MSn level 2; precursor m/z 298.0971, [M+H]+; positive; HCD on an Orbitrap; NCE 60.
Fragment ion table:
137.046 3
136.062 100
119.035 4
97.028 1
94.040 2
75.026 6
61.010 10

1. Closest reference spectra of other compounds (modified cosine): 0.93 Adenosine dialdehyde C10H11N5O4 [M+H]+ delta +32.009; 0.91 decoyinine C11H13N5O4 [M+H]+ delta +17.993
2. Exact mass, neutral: 297.0896
3. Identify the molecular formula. C11H15N5O3S
4. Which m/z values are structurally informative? 136.062 = protonated adenine
5. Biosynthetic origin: Carbohydrates > Nucleosides
6. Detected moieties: alcohol, thioether, imidazole, pyrimidine
7. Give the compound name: 2-(6-aminopurin-9-yl)-5-(methylsulfanylmethyl)oxolane-3,4-diol
8. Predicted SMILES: CSCC1OC(n2cnc3c(N)ncnc32)C(O)C1O
